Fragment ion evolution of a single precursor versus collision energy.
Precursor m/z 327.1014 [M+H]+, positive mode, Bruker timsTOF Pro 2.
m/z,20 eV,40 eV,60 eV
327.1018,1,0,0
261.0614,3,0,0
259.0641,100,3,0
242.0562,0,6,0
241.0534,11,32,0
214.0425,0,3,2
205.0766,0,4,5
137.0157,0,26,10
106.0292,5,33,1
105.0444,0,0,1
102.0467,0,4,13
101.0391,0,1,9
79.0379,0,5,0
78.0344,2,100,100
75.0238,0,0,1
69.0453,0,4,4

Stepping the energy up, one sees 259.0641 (C14H12ClN2O+) lose its lead to 78.0344 (C5H4N+).
1. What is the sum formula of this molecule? C17H15ClN4O
2. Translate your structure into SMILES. O=C(NCC(c1ccc(Cl)cc1)n1ccnc1)c1ccccn1
